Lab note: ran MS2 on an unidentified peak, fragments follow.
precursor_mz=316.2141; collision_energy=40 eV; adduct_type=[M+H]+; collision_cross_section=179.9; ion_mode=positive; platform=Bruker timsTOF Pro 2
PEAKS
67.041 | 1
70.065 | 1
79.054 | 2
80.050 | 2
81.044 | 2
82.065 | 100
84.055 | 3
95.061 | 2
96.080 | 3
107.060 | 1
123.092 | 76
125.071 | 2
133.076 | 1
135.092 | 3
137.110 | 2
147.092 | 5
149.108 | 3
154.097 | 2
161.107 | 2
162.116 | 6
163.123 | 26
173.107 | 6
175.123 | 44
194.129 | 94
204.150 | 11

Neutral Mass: 315.2059
Precursor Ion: C17H26N5O+
Fragments: 204.150 C12H18N3+; 194.129 C10H16N3O+; 175.123 C11H15N2+; 173.107 C11H13N2+; 163.123 C10H15N2+; 162.116 C10H14N2+; 123.092 C7H11N2+; 82.065 C5H8N+
Formula: C17H25N5O
Rdbe: 8
Groups: tertiary amine, pyrrolidine, imidazole
Name: 2-{1-[(5-propyl-1,2,4-oxadiazol-3-yl)methyl]pyrrolidin-2-yl}-4,5,6,7-tetrahydro-1H-1,3-benzodiazole
Smiles: CCCc1nc(CN2CCCC2c2nc3c([nH]2)CCCC3)no1
